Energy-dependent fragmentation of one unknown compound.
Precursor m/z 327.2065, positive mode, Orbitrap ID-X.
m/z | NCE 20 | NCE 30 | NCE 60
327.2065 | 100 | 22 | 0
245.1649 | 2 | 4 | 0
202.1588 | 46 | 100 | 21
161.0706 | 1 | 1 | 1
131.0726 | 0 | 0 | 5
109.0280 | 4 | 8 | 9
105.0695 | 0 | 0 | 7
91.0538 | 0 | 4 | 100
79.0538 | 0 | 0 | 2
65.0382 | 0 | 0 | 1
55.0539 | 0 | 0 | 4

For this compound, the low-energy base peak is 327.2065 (C20H27N2O2+) and the high-energy base peak is 91.0538 (C7H7+).
Which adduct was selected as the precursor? [M+H]+
Neutral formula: C20H26N2O2
Write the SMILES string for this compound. CCCCCCc1ccc(C(C)=NNC(=O)c2ccoc2C)cc1
